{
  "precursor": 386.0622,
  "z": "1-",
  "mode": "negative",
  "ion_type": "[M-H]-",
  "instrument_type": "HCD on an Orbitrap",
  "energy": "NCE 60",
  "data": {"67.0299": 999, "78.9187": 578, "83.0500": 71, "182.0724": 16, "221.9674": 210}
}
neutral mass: 387.0695
formula: C17H18BrN5O
fragments: 221.9674 C8H5BrN3-; 83.0500 C5H7O-; 78.9187 Br-; 67.0299 C3H3N2-
rdbe: 11
smiles: OC1CC(Cn2ccnc2)CC1Nc1nccc2c(Br)cncc12
